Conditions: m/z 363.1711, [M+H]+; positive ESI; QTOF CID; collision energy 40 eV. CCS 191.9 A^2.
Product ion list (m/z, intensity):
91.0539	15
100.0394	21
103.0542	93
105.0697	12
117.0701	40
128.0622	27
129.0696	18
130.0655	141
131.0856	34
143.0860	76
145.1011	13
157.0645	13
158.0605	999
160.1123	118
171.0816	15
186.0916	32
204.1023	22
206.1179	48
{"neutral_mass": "362.1630", "precursor_ion": "C22H23N2O3+", "formula": "C22H22N2O3", "rdbe": "13", "smiles": "c1cccc(C2(C(=O)O)CCN(C(=O)c3cc4ccc(C)cc4[nH]3)CC2)c1"}
